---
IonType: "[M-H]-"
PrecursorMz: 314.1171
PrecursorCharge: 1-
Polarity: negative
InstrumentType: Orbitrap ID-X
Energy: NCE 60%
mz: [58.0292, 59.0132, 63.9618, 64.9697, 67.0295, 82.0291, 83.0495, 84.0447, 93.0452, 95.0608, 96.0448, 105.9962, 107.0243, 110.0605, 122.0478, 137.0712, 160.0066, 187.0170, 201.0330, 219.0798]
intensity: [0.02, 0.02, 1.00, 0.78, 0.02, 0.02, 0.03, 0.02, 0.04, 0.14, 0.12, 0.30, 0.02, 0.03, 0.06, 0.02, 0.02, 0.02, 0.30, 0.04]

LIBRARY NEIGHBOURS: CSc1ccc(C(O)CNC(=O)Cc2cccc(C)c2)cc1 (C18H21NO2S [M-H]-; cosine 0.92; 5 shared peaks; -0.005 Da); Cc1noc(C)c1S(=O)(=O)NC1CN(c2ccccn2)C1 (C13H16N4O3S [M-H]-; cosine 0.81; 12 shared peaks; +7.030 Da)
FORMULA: C13H21N3O4S
SMILES: Cc1noc(C)c1S(=O)(=O)NC1CN(C2CCOCC2)C1
